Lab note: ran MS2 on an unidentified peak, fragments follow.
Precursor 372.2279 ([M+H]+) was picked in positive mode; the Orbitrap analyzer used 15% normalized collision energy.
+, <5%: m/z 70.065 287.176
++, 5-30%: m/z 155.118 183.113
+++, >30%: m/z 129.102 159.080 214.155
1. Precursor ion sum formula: C21H30N3O3+
2. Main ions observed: 214.155 C10H20N3O2+; 183.113 C9H15N2O2+; 159.080 C11H11O+; 155.118 C8H15N2O+; 129.102 C6H13N2O+; 70.065 C4H8N+
3. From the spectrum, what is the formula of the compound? C21H29N3O3
4. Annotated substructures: amide, urea, benzene ring, pyrrolidine, furan
5. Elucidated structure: CCc1oc2ccccc2c1CN(C)C(=O)C1CCCN1C(=O)NC(C)C
